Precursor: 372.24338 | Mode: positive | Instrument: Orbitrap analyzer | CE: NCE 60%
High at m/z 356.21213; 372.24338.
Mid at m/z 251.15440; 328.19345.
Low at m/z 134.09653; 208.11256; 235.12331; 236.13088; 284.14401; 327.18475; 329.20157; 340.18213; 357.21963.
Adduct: [M]+
Precursor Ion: C25H30N3+
Formula: C25H30N3+
Groups: aniline nitrogen, benzene ring
Smiles: CN(C)c1ccc(C(=C2C=CC(=[N+](C)C)C=C2)c2ccc(N(C)C)cc2)cc1
Name: Gentian violet cation
